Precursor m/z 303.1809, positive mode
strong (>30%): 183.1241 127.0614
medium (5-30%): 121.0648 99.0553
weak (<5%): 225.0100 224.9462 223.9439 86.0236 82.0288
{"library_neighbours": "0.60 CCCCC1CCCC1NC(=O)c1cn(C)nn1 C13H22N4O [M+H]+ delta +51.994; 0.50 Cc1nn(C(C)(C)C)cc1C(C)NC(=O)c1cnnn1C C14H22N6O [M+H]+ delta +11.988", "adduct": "[M+H]+", "candidate_formulas": "C16H30OS2 (-0.6 ppm), C11H23ClN8 (+0.7 ppm), C16H22N4O2 (-2.2 ppm), C15H26O6 (+2.3 ppm), C8H24ClFN8O (-3.1 ppm); 9 CHNOPSFCl formulas within 5 ppm", "formula": "C16H22N4O2", "fragments": "183.1241 C8H15N4O+; 127.0614 C4H7N4O+; 121.0648 C8H9O+; 82.0288 C4H4NO+", "groups": "amide; phenol; benzene ring", "smiles": "CC(c1cccc(O)c1)N(C)C(=O)c1cn(C(C)(C)C)nn1", "instrument": "Orbitrap ID-X", "collision_energy": "NCE 15"}
